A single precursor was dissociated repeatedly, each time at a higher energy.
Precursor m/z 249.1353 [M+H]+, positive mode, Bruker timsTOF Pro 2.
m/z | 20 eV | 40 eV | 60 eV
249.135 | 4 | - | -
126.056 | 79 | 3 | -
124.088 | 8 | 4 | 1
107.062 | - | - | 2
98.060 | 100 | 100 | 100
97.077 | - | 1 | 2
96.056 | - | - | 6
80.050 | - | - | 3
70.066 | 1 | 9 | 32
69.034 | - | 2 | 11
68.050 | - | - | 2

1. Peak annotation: 126.056 C6H8NO2+, 98.060 C5H8NO+, 70.066 C4H8N+, 69.034 C4H5O+
2. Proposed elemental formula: C12H16N4O2
3. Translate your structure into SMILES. C1CC(=O)N(CC(=O)N2CCCc3n[nH]cc32)C1
